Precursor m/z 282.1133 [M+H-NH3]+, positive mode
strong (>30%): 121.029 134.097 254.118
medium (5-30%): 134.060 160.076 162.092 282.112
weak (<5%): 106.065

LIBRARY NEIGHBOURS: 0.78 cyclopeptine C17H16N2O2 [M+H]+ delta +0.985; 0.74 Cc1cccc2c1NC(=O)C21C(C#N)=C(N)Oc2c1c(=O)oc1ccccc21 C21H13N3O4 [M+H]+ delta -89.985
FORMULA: C17H18N2O3
SMILES: CCc1cccc(NC(=O)COc2ccccc2C(N)=O)c1
NAME: 2-{[(3-ethylphenyl)carbamoyl]methoxy}benzamide
INSTRUMENT: Bruker timsTOF Pro 2
COLLISION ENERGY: 20 eV
CCS: 166.2
